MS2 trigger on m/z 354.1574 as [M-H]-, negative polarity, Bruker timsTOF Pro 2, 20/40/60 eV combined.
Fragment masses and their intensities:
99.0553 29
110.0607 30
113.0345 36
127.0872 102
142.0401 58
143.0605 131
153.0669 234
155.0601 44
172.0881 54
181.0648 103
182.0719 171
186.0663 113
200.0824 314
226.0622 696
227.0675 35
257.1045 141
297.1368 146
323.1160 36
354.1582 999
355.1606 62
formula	C18H21N5O3
smiles	CNC(=O)C1CCCN1C(=O)CNC(=O)c1cc(-n2cccc2)ccn1
